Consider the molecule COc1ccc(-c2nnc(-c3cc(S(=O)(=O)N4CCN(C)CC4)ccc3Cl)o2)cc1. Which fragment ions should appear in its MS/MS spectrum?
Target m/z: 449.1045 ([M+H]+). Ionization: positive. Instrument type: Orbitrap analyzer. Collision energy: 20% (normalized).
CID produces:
- Minor [<5%]: 58.065 [C3H8N+] 99.091 [C5H11N2+]
- Moderate [5-30%]: 100.099 [C5H12N2+]
- Major [>30%]: 449.104 [C20H22ClN4O4S+]
